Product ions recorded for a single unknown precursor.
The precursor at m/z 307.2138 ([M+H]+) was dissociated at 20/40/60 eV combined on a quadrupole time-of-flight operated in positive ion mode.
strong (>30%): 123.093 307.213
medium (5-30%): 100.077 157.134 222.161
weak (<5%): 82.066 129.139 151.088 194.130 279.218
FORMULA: C16H26N4O2
GROUPS: amide; lactam; piperazine; pyrazole
SMILES: CCC1C(=O)N(CC)CCN1C(=O)C(C)c1c(C)n[nH]c1C
